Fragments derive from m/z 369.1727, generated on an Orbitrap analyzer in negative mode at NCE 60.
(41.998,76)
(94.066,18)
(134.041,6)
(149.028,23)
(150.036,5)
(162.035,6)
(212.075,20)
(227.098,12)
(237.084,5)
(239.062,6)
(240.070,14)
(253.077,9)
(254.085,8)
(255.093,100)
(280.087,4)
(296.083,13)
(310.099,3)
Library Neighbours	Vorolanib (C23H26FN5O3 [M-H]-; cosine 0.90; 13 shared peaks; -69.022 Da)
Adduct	[M-H]-
Neutral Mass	370.1805
Formula	C20H23FN4O2
Fragments	240.070 C14H9FN2O-; 227.098 C14H12FN2-; 212.075 C13H9FN2-; 94.066 C6H8N-; 41.998 CNO-
Class	Organoheterocyclic compounds > Indoles and derivatives > Indolines
Smiles	CCNCCNC(=O)c1c(C)[nH]c(C=C2C(=O)Nc3ccc(F)cc32)c1C
Name	N-Desethyl Sunitinib
